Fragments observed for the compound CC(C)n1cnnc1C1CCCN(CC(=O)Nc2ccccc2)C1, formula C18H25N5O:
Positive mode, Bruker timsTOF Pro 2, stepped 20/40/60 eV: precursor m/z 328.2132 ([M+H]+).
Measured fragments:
(207.1611,999) (C11H19N4+); (328.2141,895) (C18H26N5O+); (165.1141,689) (C8H13N4+); (122.0717,412) (C6H8N3+); (96.0563,278) (C4H6N3+); (164.1185,244) (C9H14N3+); (96.0815,125) (C6H10N+); (138.1031,115) (C7H12N3+); (106.0658,99) (C7H8N+); (286.1673,43) (C15H20N5O+); (137.0830,39); (124.0876,33) (C6H10N3+).
Collision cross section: 183.7
